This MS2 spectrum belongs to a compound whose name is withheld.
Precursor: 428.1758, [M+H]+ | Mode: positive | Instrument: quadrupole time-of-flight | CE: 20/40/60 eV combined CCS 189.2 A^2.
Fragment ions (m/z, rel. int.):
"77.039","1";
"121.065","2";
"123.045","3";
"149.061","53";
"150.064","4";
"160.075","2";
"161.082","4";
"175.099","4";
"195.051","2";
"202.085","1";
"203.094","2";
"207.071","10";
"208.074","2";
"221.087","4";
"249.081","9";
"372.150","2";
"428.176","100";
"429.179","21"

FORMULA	C21H25N5O3S
SMILES	CSc1nc2nc(C)c(CCC(=O)N(C)Cc3ccc4c(c3)OCCO4)c(C)n2n1
